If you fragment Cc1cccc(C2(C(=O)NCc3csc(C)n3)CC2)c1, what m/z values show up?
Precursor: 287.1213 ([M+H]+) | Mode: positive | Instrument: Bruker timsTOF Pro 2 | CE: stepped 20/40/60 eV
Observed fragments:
91.055  38 <C7H7+>, 112.023  13 <C5H6NS+>, 115.055  18 <C9H7+>, 116.063  26 <C9H8+>, 129.071  10 <C10H9+>, 131.087  100 <C10H11+>, 159.081  10 <C11H11O+>, 287.122  33 <C16H19N2OS+>
CCS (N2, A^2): 172.2
